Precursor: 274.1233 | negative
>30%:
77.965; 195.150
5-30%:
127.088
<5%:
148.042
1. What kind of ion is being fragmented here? [M-H]-
2. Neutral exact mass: 275.1304
3. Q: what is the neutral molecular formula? C11H21N3O3S
4. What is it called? N-cyclopentyl-1-sulfamoylpiperidine-4-carboxamide
5. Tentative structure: NS(=O)(=O)N1CCC(C(=O)NC2CCCC2)CC1
6. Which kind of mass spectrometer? Bruker timsTOF Pro 2
7. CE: 40 eV
8. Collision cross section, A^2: 172.1
